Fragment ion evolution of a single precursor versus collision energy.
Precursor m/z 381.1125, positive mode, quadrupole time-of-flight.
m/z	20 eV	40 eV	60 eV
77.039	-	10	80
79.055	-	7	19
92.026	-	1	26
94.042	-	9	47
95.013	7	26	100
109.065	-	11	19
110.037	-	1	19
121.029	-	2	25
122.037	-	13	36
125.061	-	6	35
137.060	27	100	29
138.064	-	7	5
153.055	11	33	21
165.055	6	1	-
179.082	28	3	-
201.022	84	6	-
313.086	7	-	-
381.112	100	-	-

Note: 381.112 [C17H21N2O6S+] is the top peak at low CE, replaced by 95.013 [C5H3O2+] once the energy is high.
adduct: [M+H]+
formula: C17H20N2O6S
smiles: COc1ccc(S(=O)(=O)N2CCN(C(=O)c3ccco3)CC2)cc1OC
